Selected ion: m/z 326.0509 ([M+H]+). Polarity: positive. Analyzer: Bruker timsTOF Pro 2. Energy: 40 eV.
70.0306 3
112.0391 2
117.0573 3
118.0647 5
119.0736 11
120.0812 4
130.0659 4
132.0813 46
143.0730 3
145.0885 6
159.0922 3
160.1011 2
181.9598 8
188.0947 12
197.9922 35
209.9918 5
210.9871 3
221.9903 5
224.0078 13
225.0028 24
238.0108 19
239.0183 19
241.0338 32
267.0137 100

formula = C13H16BrN3O2
fragments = 267.0137 C11H12BrN2O+, 197.9922 C8H9BrN+, 132.0813 C9H10N+
groups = amide; aniline nitrogen; benzene ring; piperazine; aryl bromide
smiles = NC(=O)CC(=O)N1CCN(c2cccc(Br)c2)CC1
